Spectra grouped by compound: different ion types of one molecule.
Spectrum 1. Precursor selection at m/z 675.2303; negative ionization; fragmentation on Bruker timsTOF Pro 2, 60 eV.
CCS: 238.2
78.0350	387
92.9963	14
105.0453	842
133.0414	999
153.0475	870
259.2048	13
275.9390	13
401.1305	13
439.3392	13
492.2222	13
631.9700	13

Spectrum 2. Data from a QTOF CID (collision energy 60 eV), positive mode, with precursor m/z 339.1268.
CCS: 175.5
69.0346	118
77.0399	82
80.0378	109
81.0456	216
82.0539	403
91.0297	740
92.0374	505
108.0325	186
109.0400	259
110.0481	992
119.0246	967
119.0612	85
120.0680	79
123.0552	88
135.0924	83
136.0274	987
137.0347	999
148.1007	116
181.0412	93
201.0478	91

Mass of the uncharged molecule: 338.1188 from 675.2303 as [2M-H]-, 338.1195 from 339.1268 as [M+H]+.
What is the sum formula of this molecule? C15H16F2N4O3
Main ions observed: from the [M+H]+ precursor, 181.0412 C8H6FN2O2+, 137.0347 C6H5N2O2+, 109.0400 C5H5N2O+, 92.0374 C5H4N2+, 82.0539 C4H6N2+
Top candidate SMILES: C1CC1c1onc(C)c1NC(=O)Nc1cccnc1OCC(F)F
